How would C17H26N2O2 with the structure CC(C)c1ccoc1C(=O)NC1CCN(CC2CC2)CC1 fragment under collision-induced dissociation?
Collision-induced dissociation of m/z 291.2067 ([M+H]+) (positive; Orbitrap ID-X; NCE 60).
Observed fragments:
55.0541   100.0 C4H7+; 56.0493   13.5 C3H6N+; 81.0696   5.0 C6H9+; 82.0648   4.7 C5H8N+; 84.0805   44.3 C5H10N+; 110.0962   5.0 C7H12N+; 137.0595   16.7 C8H9O2+; 138.1275   12.7 C9H16N+
